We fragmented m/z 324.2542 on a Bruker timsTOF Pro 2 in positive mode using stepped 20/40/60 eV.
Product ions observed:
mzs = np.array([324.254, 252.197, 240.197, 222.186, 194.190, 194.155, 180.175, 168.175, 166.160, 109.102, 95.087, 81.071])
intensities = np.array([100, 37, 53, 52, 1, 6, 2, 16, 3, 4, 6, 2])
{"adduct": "[M+H]+", "neutral_mass": "323.2460", "precursor_ion": "C19H34NO3+", "fragments": "252.197 C15H26NO2+; 240.197 C14H26NO2+; 222.186 C14H24NO+", "formula": "C19H33NO3", "rdbe": "4", "groups": "amide; piperidine", "smiles": "O=C(CCOC1CCOCC1)N1CCCC2(CCCCCC2)C1"}
